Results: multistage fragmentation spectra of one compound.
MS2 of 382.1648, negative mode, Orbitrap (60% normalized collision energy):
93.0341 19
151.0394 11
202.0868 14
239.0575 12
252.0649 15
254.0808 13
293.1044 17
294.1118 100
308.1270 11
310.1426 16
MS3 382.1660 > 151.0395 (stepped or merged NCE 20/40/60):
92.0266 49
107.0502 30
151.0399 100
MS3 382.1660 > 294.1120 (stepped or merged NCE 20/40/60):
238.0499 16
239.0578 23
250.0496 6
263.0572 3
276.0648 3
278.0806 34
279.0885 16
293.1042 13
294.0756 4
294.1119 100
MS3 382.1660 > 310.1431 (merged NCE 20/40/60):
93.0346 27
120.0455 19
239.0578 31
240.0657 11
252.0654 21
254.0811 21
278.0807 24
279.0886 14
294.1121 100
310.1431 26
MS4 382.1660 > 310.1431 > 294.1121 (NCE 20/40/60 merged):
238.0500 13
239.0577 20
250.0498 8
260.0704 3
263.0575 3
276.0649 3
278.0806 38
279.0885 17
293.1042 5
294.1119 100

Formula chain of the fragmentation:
C22H24NO5- -(C4H8O2)-> C18H16NO3-
C22H24NO5- -(C3H4O2)-> C19H20NO3- -(CH4)-> C18H16NO3-
- What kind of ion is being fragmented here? [M-H]-
- Give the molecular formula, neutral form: C22H25NO5
- Chemical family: Organoheterocyclic compounds > Quinolines and derivatives > Phenylquinolines
- Resolved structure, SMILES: N1C(=O)C(OC)C(O)(c2ccc(OC)cc2)c2c1ccc(CC=C(C)C)c2O
- What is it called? peniprequinolone
- Characteristic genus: Penicillium
